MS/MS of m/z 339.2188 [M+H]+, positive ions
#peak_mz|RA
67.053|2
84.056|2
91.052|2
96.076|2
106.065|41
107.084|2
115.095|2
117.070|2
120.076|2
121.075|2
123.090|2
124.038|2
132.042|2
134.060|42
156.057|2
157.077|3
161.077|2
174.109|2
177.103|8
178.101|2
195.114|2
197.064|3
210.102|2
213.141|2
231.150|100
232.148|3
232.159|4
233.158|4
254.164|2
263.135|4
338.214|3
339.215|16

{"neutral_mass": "338.2107", "candidate_formulas": "C18H31N2O2P (-2.3 ppm), C20H26N4O (+2.5 ppm), C15H26F4N4 (+6.4 ppm), C17H30N4OS (-7.4 ppm), C18H36Cl2O (-8.3 ppm); 24 CHNOPSFCl formulas within 10 ppm", "formula": "C20H26N4O", "precursor_ion": "C20H27N4O+", "rdbe": "10", "groups": "amide, secondary amine, benzene ring, pyrrolidine, imidazole", "smiles": "CC1NCCC1C(=O)N1CCc2c(ncn2CCc2ccccc2)C1", "instrument": "Bruker timsTOF Pro 2", "collision_energy": "stepped 20/40/60 eV", "ccs": "261.8"}
